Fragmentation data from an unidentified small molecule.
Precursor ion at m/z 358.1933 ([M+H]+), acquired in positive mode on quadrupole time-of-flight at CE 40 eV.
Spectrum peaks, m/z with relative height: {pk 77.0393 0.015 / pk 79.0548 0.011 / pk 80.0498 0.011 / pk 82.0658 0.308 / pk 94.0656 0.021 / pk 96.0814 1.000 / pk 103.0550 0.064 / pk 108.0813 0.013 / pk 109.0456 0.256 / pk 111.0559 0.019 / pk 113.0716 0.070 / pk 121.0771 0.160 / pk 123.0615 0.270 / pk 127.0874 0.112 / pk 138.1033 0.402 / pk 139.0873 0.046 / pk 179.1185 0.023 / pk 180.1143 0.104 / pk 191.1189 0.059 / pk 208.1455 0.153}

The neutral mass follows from [M+H]+ as 358.1933 - 1.0073 = 357.1860 Da.
Searched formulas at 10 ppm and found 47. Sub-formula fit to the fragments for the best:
C17H25F2N3O3 -1.0 ppm, 100%
C20H24FN3O2 +2.2 ppm, 100%
C13H21F2N9O +6.5 ppm, 100%
C17H28FN3O2S -7.3 ppm, 100%
Spectrum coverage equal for C20H24FN3O2 and C17H25F2N3O3. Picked C20H24FN3O2, +2.2 ppm, RDBE 10.
With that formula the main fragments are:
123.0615 C8H8F+, loss of C12H17N3O2
113.0716 C5H9N2O+, loss of C15H16FNO
109.0456 C7H6F+, loss of C13H19N3O2; fluorobenzyl
96.0814 C6H10N+, loss of C14H15FN2O2
82.0658 C5H8N+, loss of C15H17FN2O2
Structural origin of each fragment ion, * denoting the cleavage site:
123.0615 *CCc1ccc(F)cc1
113.0716 *c1nnc(C(C)C)o1
109.0456 *Cc1ccc(F)cc1
96.0814 *N1CCC2CCC21*
Verdict: CC(C)c1nnc(C23CCC2CCN3C(=O)CCc2ccc(F)cc2)o1 (formula C20H24FN3O2).
